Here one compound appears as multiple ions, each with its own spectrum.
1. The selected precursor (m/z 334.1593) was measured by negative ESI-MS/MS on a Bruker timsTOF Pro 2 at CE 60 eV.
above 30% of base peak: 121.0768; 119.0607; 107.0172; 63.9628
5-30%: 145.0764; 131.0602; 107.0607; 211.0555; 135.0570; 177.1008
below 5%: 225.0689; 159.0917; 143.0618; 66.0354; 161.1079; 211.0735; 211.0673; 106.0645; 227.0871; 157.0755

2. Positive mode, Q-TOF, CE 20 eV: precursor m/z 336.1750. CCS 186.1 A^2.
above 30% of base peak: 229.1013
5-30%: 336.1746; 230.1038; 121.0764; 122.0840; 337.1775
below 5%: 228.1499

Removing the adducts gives 335.1666 from 334.1593 as [M-H]-, 335.1677 from 336.1750 as [M+H]+.
{"formula": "C17H25N3O2S", "fragments": "from the [M-H]- precursor, 145.0764 C9H9N2-, 121.0768 C7H9N2-, 119.0607 C7H7N2-, 107.0172 C3H7O2S-, 63.9628 O2S-", "smiles": "CCCS(=O)(=O)Nc1cccc(NC2CCCC(C#N)C2)c1C"}
